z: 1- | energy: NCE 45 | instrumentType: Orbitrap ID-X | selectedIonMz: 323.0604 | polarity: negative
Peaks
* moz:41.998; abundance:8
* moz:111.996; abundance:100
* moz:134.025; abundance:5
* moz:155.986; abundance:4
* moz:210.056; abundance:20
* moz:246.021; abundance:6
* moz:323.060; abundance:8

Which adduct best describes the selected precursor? [M-H]-. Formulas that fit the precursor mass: C11H18ClF4O2P (+2.4 ppm), C10H17ClF4N2OS (-2.9 ppm), C18H13ClN2O2 (+3.5 ppm), C8H11ClF2N8O2 (+4.7 ppm); 43 CHNOPSFCl formulas within 5 ppm. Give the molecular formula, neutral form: C18H13ClN2O2. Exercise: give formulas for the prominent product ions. 246.021 C12H7ClN2O2-, 210.056 C13H8NO2-, 134.025 C7H4NO2-, 111.996 C5H3ClN-, 41.998 CNO-. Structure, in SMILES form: O=C(Nc1ccc(Oc2ccccc2)cc1)c1ccnc(Cl)c1.
